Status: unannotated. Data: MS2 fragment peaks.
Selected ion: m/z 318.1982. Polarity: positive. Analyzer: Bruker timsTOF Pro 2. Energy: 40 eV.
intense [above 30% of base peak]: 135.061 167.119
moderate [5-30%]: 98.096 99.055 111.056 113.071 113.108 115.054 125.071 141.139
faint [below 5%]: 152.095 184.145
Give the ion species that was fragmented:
[M+H]+
So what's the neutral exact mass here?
317.1903
Based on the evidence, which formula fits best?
C18H24FN3O
DBE:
8
Connectivity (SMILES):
CN1C2CCC1CN(C(=O)NC1CCc3c(F)cccc31)CC2
Name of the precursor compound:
N-(4-fluoro-2,3-dihydro-1H-inden-1-yl)-9-methyl-3,9-diazabicyclo[4.2.1]nonane-3-carboxamide
